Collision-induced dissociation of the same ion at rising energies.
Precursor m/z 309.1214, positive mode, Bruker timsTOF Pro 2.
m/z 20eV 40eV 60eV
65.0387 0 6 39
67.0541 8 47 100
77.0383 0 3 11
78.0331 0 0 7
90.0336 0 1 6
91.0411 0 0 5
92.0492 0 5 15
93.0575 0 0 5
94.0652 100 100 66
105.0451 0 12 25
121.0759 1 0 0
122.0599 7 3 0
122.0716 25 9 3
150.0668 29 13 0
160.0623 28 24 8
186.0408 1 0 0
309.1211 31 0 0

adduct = [M+H]+
fragments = 160.0623 C7H6N5+, 122.0716 C6H8N3+, 105.0451 C6H5N2+, 77.0383 C6H5+
formula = C14H12N8O
smiles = c1cc2[nH]nnc2cc1-c1noc(C2CCCc3[nH]nnc32)n1
